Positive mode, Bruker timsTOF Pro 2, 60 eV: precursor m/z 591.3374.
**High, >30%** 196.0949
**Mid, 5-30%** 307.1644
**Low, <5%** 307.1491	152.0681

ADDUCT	[2M+Na]+
NEUTRAL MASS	284.1736
PRECURSOR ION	C28H48N4NaO8+
FRAGMENTS	196.0949 C8H15NNaO3+
FORMULA	C14H24N2O4
RDBE	4
GROUPS	carboxylic acid; amide; piperidine
SMILES	CC(C)(C)C(=O)NCCC(=O)N1CCCCC1C(=O)O
